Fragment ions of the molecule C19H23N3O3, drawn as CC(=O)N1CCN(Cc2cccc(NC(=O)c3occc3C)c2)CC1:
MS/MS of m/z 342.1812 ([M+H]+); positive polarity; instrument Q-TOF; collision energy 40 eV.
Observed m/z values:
109.030 / 4 "C6H5O2+"
132.045 / 100 "C8H6NO+"
156.082 / 4 "C11H10N+"
158.061 / 23 "C10H8NO+"
158.098 / 6 "C11H12N+"
184.077 / 6 "C12H10NO+"
186.092 / 46 "C12H12NO+"
214.087 / 4 "C13H12NO2+"
Ion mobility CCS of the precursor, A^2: 189.1
